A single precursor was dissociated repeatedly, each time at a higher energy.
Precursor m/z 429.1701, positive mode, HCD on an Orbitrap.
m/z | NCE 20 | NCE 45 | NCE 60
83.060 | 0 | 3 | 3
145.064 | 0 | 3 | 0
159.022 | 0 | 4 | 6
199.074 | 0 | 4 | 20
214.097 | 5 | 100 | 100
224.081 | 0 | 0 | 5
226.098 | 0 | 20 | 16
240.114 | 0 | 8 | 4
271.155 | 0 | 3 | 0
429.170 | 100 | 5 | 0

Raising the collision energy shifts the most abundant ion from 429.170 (C20H25N6O3S+) to 214.097 (C12H12N3O+).
Adduct: [M+H]+
Fragments: 226.098 C13H12N3O+; 214.097 C12H12N3O+
Formula: C20H24N6O3S
Smiles: COc1ccccc1-c1ccc(N2CC(N(C)S(=O)(=O)c3c(C)n[nH]c3C)C2)nn1
